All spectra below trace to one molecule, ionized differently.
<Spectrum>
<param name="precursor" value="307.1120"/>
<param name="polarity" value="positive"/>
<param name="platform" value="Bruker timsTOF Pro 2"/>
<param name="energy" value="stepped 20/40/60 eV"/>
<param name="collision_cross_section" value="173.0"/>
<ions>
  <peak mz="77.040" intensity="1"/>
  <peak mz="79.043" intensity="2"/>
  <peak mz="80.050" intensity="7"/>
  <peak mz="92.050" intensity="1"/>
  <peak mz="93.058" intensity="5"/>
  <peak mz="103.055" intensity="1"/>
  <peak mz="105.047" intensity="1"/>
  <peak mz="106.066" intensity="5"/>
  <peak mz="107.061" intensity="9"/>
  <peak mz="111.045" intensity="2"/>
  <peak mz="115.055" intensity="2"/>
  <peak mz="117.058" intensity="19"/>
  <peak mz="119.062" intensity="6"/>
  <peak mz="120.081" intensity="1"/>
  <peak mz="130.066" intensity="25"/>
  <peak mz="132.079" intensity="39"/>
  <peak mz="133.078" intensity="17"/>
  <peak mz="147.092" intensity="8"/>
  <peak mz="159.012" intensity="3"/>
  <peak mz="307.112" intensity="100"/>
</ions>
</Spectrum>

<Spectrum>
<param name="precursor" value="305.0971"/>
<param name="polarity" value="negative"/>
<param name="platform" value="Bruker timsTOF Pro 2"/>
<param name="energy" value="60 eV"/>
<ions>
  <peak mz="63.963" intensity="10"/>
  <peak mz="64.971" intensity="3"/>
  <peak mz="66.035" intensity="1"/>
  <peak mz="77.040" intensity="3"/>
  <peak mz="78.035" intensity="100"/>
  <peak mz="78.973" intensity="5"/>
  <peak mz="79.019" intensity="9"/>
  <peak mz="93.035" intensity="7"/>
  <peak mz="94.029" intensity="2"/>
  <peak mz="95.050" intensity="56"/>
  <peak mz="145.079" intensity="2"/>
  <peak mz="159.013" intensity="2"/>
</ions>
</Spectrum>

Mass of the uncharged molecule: 306.1047 from 307.1120 as [M+H]+, 306.1044 from 305.0971 as [M-H]-.
Formula	C15H18N2O3S
Fragments	from the [M+H]+ precursor, 133.078 C8H9N2+, 132.079 C9H10N+, 130.066 C9H8N+, 117.058 C8H7N+, 107.061 C6H7N2+
Smiles	Cc1cc(S(=O)(=O)NC(c2cccnc2)C2CC2)c(C)o1
